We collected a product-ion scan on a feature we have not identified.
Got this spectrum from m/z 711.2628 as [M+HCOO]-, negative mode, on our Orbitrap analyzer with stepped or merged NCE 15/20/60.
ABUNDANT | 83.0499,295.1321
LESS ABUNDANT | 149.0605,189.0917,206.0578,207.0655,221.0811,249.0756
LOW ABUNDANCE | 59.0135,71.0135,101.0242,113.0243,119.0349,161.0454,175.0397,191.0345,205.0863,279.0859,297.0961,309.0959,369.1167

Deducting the [M+HCOO]- adduct from the precursor gives 711.2628 - 44.9982 = 666.2646 Da.
Candidate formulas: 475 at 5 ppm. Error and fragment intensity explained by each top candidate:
C32H46N2O9S2 +0.2 ppm, 100%
C35H49Cl2O6P +0.3 ppm, 100%
C36H42O12 -4.5 ppm, 100%
Result: C36H42O12 (-4.5 ppm, RDBE 16). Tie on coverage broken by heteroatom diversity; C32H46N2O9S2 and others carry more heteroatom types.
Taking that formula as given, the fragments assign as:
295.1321 C19H19O3-, loss of C18H24O11
249.0756 C13H13O5-, loss of C24H30O9
207.0655 C11H11O4-, loss of C26H32O10
206.0578 C11H10O4-, loss of C26H33O10
189.0917 C12H13O2-, loss of C25H30O12
149.0605 C9H9O2-, loss of C28H34O12
83.0499 C5H7O-, loss of C32H36O13
These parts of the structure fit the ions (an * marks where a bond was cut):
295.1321 *C(CCc1ccc(O)cc1)CC(=O)CCc1ccc(O)cc1
249.0756 *OC(*)COC(=O)C=Cc1ccc(OC)c(OC)c1
207.0655 *OC(=O)C=Cc1ccc(OC)c(OC)c1
206.0578 *OC(=O)C=Cc1ccc(OC)c(OC)c1
The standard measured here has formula C36H42O12 and structure COc1ccc(C=CC(=O)OCC2OC(OC(CCc3ccc(O)cc3)CC(=O)CCc3ccc(O)cc3)C(O)C(O)C2O)cc1OC.
